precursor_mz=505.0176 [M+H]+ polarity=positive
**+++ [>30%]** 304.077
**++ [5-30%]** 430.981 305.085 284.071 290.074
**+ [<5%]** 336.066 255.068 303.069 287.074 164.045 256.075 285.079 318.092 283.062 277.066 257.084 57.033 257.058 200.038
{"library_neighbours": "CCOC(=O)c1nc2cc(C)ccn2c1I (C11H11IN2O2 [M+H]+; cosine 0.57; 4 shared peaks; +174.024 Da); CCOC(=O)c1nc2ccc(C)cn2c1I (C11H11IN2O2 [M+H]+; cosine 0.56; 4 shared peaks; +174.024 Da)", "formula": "C17H15F2IN4O4", "fragments": "430.981 C14H10F2IN4O2+, 305.085 C14H11F2N4O2+", "smiles": "Cn1c(=O)c(F)c(Nc2ccc(I)cc2F)c2c(=O)n(CC(O)CO)cnc21", "instrument": "Orbitrap ID-X", "collision_energy": "60% (normalized)"}
